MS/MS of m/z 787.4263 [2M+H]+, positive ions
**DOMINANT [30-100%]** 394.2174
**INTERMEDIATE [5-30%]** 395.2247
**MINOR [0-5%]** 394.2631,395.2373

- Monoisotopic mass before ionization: 393.2086
- Elemental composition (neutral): C20H31N3O3S
- MS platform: Bruker timsTOF Pro 2
- Collision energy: 40 eV
- Collision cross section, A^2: 288.1
